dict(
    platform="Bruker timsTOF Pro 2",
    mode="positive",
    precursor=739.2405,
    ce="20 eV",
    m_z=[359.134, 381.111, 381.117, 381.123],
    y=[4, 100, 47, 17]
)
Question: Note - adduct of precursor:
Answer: [2M+Na]+
Question: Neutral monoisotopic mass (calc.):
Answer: 358.1253
Question: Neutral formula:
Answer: C15H17F3N4O3
